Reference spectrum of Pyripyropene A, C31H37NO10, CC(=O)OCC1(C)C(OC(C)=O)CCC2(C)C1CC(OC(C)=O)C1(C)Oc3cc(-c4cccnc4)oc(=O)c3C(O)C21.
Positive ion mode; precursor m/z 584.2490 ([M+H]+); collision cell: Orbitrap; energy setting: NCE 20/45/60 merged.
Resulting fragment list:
s >30%	148.039 202.050 584.250
m 5-30%	78.034 106.028 122.060 171.081 185.133 215.071 239.144 265.123 283.134 318.113
w <5%	104.049 169.101 237.128
